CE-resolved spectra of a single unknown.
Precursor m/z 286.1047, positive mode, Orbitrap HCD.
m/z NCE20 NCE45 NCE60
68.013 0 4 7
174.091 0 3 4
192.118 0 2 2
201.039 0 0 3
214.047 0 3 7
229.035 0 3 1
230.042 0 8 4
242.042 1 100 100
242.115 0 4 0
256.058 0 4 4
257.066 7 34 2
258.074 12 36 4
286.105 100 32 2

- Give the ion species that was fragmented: [M+Na]+
- Write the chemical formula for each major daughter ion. 258.074 C12H13NNaO4+; 257.066 C12H12NNaO4+
- Suggest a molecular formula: C14H17NO4
- Propose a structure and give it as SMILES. C1c2ccccc2C(C(=O)O)N1C(=O)OC(C)(C)C
